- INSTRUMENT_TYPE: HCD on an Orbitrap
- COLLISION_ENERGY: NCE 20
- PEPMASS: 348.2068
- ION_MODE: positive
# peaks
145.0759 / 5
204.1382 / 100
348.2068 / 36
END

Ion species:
[M+H]+
Neutral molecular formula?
C22H25N3O
Which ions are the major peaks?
204.1382 C13H18NO+, 145.0759 C9H9N2+
Assigned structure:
O=C(CCCc1ccccc1)NCCCn1ccnc1-c1ccccc1
